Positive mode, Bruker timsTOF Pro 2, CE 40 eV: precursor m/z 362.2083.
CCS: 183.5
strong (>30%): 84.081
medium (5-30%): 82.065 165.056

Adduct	[M+H]+
Neutral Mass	361.2002
Precursor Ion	C19H28N3O4+
Formula	C19H27N3O4
Rdbe	8
Smiles	COc1c(OC)cccc1C(=O)N1CCN(C(=O)C2CCCN2C)CC1
